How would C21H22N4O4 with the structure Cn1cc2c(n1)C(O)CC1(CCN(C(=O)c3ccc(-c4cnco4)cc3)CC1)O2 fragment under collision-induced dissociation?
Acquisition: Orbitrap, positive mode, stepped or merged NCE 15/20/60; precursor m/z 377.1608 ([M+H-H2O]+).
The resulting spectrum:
peak_mz:42.034; I:3; assignment:C2H4N+
peak_mz:72.044; I:3; assignment:C3H6NO+
peak_mz:89.038; I:4; assignment:C7H5+
peak_mz:91.054; I:6; assignment:C7H7+
peak_mz:93.069; I:6; assignment:C7H9+
peak_mz:103.054; I:4
peak_mz:111.055; I:8; assignment:C5H7N2O+
peak_mz:116.049; I:2; assignment:C8H6N+
peak_mz:118.065; I:9; assignment:C8H8N+
peak_mz:120.080; I:10; assignment:C8H10N+
peak_mz:172.039; I:14; assignment:C10H6NO2+
peak_mz:177.102; I:3; assignment:C10H13N2O+
peak_mz:189.102; I:100; assignment:C11H13N2O+
peak_mz:377.161; I:6; assignment:C21H21N4O3+
